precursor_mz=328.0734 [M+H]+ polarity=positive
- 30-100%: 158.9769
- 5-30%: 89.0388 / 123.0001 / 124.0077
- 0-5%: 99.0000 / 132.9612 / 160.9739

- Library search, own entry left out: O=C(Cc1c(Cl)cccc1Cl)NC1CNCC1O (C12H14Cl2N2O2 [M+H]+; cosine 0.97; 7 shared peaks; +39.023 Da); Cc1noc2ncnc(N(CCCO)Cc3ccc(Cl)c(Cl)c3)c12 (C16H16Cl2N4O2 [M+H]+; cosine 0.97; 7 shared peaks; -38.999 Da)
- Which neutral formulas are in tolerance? C13H15Cl2N5O (+2.3 ppm), C14H12F3N3OS (+2.5 ppm), C19H9F4N (-3.0 ppm), C13H17ClF3NOS (-3.1 ppm), C9H18F4NO3PS (-6.1 ppm); 77 CHNOPSFCl formulas within 10 ppm
- Candidate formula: C13H15Cl2N5O
- What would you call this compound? 4-{1-[(2,4-dichlorophenyl)methyl]-1H-1,2,3,4-tetrazol-5-yl}-1,4-oxazepane
- Inferred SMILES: c1(Cn2nnnc2N2CCCOCC2)ccc(Cl)cc1Cl
- Which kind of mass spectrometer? Bruker timsTOF Pro 2
- CE: 60 eV
- CCS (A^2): 169.7
